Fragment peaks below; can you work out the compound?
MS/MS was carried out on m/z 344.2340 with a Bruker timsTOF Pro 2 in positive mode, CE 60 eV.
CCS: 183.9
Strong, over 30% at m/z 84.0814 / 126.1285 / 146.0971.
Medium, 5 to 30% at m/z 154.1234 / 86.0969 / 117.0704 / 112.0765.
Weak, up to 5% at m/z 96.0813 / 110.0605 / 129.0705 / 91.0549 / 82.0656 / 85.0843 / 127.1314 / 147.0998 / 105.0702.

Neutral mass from [M+H]+: 344.2340 - 1.0073 = 343.2267 Da.
A 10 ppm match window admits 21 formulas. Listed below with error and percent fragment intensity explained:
C13H29N9S +0.2 ppm, 83%
C20H29N3O2 +2.2 ppm, 97%
C13H26FN9O +6.7 ppm, 96%
C25H29N -9.5 ppm, 84%
C16H25N9 +10.0 ppm, 84%
Candidate C20H29N3O2 preferred (+2.2 ppm, RDBE 8); candidates such as C13H26FN9O achieve the same coverage only with more heteroatom kinds.
The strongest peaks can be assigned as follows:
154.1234 C9H16NO+, loss of C11H14N2O
146.0971 C10H12N+, loss of C10H18N2O2
112.0765 C6H10NO+, loss of C14H20N2O
86.0969 C5H12N+, loss of C15H18N2O2
84.0814 C5H10N+, loss of C15H20N2O2; tetrahydropyridinium (piperidine type)
Formula C20H29N3O2 - structure Cc1ccc(C(=O)NC2CCN(C(=O)NC3CCCCC3)CC2)cc1.
